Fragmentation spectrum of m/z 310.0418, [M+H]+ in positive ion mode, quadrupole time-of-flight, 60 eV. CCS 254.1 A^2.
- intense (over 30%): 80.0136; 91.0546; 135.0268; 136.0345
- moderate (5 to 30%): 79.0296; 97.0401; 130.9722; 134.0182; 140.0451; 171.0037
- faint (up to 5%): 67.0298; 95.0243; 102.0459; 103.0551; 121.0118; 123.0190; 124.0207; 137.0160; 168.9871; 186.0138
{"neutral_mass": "309.0339", "precursor_ion": "C13H13ClN3O2S+", "fragments": "171.0037 C8H8ClS+, 140.0451 C5H6N3O2+, 136.0345 C8H8S+, 135.0268 C8H7S+, 130.9722 C5H4ClS+, 97.0401 C4H5N2O+, 80.0136 C4H2NO+, 79.0296 C4H3N2+", "formula": "C13H12ClN3O2S", "rdbe": "9", "groups": "amide, thiophene, aryl chloride", "smiles": "O=C(NC1CCCc2sc(Cl)cc21)c1ccc(=O)[nH]n1", "name": "N-(2-chloro-4,5,6,7-tetrahydro-1-benzothiophen-4-yl)-6-oxo-1,6-dihydropyridazine-3-carboxamide"}
